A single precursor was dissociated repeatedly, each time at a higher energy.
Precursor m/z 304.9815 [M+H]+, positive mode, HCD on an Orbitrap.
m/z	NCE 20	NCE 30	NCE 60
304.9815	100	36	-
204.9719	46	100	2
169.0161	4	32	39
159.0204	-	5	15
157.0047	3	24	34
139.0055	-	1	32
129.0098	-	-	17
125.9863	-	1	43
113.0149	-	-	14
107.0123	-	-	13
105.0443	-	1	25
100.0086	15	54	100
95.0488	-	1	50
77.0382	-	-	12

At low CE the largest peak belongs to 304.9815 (C10H10ClN2O3S2+); by high CE, 100.0086 (C3H4N2S+) is largest.
- Base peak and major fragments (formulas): 204.9719 C7H6ClO3S+; 129.0098 C6H6ClO+; 125.9863 C6H3ClO+; 113.0149 C6H6Cl+; 100.0086 C3H4N2S+; 77.0382 C6H5+
- From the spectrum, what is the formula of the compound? C10H9ClN2O3S2
- Candidate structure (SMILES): COc1cc(S(=O)(=O)Nc2nccs2)ccc1Cl
